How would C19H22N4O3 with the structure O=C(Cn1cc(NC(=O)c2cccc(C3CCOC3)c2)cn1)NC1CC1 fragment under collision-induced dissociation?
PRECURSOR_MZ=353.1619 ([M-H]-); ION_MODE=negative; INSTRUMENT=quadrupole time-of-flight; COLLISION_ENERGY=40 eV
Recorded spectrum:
Peak m/z	rel. int.
108.0209	0.47
147.0815	0.08
214.0871	0.09
216.1034	0.13
228.0907	0.13
243.1143	0.57
255.1017	1.00
353.1623	0.12
CCS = 197.7
